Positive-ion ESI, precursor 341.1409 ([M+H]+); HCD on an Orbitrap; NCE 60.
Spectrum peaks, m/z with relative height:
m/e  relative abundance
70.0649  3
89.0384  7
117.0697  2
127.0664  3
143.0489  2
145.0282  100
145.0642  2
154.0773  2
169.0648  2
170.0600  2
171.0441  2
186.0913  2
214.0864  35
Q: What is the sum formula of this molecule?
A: C18H17FN4O2
Q: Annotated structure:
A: Cc1ncnc(N2CCN(C(=O)c3cc4ccccc4o3)CC2)c1F
